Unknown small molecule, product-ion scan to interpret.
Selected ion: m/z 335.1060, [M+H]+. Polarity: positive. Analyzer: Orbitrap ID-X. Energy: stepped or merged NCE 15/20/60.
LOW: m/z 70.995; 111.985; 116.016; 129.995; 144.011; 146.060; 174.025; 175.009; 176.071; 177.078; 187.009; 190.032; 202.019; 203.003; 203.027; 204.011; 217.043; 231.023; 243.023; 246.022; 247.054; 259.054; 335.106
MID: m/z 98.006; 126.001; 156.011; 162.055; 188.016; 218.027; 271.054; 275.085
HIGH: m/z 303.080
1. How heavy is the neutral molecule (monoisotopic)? 334.0987
2. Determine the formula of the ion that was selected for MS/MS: C16H19N2O4S+
3. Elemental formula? C16H18N2O4S
4. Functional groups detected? amide; methoxy; benzene ring; thiazole
5. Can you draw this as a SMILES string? COCc1ncsc1C(=O)N1CC(C)Oc2ccc(OC)cc21
